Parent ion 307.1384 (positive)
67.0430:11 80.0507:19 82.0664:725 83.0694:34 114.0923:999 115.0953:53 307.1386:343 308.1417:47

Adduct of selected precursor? [M+H]+
Molecular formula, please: C12H17F3N4O2
Annotate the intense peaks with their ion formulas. 114.0923 C6H12NO+; 82.0664 C5H8N+
Tentative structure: COC1CC(C(=O)Nc2ccn(CC(F)(F)F)n2)N(C)C1
Instrument: Bruker timsTOF Pro 2
CE: 20/40/60 eV combined
CCS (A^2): 162.3
